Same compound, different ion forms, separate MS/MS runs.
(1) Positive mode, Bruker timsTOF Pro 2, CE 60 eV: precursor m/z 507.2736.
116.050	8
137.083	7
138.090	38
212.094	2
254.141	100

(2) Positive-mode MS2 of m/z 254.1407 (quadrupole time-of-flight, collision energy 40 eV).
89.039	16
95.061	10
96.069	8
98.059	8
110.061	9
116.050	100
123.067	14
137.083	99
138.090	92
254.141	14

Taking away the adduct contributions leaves 253.1332 from 507.2736 as [2M+H]+; 253.1334 from 254.1407 as [M+H]+.
1. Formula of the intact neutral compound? C14H15N5
2. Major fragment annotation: from the [2M+H]+ precursor, 254.141 C14H16N5+; 138.090 C6H10N4+; 137.083 C6H9N4+; 116.050 C8H6N+
3. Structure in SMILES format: N#Cc1cccc(CNc2nnc3n2CCCC3)c1
